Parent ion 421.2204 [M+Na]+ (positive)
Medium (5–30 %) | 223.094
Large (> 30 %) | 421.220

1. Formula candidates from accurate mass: C21H34O7 (+1.8 ppm), C22H33ClF2N2 (+2.9 ppm), C17H33F3N4OS (-3.9 ppm), C20H29F3N4O (+4.6 ppm); 29 CHNOPSFCl formulas within 5 ppm
2. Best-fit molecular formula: C21H34O7
3. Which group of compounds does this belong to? Dicarboxylic acids and derivatives
4. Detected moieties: carboxylic acid; ester; ketone
5. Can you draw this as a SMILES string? CCC(CC1CCC(C(C)C(=O)O)O1)OC(=O)C(C)C1CCC(CC(C)=O)O1
6. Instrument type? Orbitrap ID-X
7. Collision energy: 20% (normalized)
